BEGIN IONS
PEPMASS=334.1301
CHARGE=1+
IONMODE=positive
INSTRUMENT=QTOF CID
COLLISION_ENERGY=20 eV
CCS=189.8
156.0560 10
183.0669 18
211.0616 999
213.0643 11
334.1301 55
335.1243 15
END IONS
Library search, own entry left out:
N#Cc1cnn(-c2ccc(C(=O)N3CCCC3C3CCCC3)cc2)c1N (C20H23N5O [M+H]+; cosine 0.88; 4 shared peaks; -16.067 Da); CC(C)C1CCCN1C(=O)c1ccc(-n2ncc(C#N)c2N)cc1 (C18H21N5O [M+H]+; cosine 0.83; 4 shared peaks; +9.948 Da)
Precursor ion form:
[M+H]+
Formula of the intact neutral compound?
C18H15N5O2
Putative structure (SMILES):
COc1ccccc1NC(=O)c1cccc(-n2ncc(C#N)c2N)c1
